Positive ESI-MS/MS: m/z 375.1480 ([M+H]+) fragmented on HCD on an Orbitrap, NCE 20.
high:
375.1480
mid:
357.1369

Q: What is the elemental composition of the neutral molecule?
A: C18H22N4O3S
Q: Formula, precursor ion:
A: C18H23N4O3S+
Q: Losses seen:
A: H2O (water) to 357.1369
Q: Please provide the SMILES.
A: Cc1c(NC(=O)c2ccc(S(=O)(=O)N3CCCC3)cc2)n[nH]c1C1CC1
